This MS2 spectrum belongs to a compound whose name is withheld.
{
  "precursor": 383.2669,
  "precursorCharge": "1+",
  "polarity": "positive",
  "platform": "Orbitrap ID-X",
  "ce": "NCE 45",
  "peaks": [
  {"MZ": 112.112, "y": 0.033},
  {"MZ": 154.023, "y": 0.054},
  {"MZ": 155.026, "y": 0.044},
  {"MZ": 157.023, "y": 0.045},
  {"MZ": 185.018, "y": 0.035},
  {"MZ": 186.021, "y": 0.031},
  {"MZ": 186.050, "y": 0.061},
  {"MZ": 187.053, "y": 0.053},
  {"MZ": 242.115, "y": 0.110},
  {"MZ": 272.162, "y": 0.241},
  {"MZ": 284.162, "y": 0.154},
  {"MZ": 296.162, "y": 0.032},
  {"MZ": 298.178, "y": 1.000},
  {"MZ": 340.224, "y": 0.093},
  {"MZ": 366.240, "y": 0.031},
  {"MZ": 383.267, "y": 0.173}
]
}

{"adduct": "[M+H]+", "formula": "C20H30N8", "smiles": "CC(C)C1CN(c2nc(Nc3cc(C(C)(C)C)[nH]n3)c3cc[nH]c3n2)CCN1", "name": "spastazoline"}
